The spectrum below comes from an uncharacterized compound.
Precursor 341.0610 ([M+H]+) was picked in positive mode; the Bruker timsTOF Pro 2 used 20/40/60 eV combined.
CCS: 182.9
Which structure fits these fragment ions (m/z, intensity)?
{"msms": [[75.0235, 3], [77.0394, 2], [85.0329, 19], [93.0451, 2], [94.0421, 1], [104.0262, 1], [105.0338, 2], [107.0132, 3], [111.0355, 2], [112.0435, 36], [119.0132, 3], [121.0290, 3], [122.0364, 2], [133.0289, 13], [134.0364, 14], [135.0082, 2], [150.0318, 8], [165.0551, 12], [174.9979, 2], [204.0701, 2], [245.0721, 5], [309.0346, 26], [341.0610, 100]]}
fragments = 309.0346 C13H10FN2O4S+; 165.0551 C9H9O3+; 134.0364 C8H6O2+; 133.0289 C8H5O2+
formula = C14H13FN2O5S
rdbe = 9
name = methyl 4-[(3-fluoropyridin-4-yl)sulfamoyl]-2-methoxybenzoate
smiles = COC(=O)c1ccc(S(=O)(=O)Nc2ccncc2F)cc1OC
